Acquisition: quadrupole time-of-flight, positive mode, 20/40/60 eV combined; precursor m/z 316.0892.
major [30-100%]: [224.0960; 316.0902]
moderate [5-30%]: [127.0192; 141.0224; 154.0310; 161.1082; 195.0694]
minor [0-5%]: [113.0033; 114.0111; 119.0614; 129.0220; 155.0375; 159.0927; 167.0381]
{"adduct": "[M+H]+", "precursor_ion": "C13H19ClN3O2S+", "fragments": "224.0960 C11H15ClN3+; 154.0310 C7H8NOS+; 141.0224 C6H6ClN2+", "formula": "C13H18ClN3O2S", "rdbe": "6", "smiles": "O=S1(=O)CCCN1C1CCN(c2ccncc2Cl)CC1"}
